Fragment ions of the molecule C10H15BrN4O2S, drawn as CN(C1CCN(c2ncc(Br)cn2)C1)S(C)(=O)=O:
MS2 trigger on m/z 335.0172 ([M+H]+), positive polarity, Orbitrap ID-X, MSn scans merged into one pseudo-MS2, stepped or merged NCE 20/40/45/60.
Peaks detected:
msms = [(53.039, 3), (70.065, 8), (78.034, 5), (96.044, 6), (97.040, 3), (107.048, 3), (118.052, 3), (119.060, 3), (132.056, 7), (174.950, 21), (183.950, 5), (185.966, 14), (210.974, 16), (223.982, 18), (225.997, 100), (335.017, 62)]
